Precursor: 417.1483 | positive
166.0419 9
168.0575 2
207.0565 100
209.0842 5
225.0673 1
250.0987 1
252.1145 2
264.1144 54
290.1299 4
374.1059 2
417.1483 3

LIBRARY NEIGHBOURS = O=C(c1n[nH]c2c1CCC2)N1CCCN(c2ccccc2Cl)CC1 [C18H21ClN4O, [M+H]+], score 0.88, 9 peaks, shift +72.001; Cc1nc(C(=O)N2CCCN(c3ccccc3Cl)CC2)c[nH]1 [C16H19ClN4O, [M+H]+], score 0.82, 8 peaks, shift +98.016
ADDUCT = [M+H]+
FORMULA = C21H22ClFN4O2
FRAGMENTS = 264.1144 C13H15FN3O2+; 207.0565 C10H8FN2O2+; 166.0419 C9H9ClN+
SMILES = O=C(c1cc(N2CCNC2=O)ccc1F)N1CCCN(c2ccccc2Cl)CC1
INSTRUMENT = Orbitrap ID-X
COLLISION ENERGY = NCE 30%
